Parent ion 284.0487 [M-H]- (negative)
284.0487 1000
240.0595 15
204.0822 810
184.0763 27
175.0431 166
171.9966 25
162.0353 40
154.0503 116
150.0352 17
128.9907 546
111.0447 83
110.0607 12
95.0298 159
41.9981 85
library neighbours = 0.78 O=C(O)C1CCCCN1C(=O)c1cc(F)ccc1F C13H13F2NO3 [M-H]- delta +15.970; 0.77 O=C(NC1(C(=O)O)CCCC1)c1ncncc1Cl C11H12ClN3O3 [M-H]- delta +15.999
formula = C13H13ClFNO3
precursor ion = C13H12ClFNO3-
fragments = 204.0822 C12H11FNO-; 154.0503 C7H8NO3-; 128.9907 C6H3ClF-; 95.0298 C6H4F-; 41.9981 CNO-
rdbe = 7
smiles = O=C(NC1(C(=O)O)CCCC1)c1cccc(F)c1Cl
instrument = Orbitrap ID-X
collision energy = NCE 30
